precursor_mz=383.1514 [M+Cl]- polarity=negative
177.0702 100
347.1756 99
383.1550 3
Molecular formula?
C14H28N4O4S
Formula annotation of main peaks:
347.1756 C14H27N4O4S-; 177.0702 C6H13N2O2S-
Losses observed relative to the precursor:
ClH (hydrogen chloride) to 347.1756
Proposed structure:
CC(CN1CCOCC1)NC(=O)N1CCCC(NS(C)(=O)=O)C1
Instrument:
Bruker timsTOF Pro 2
Energy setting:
20 eV
Collision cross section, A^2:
183.6
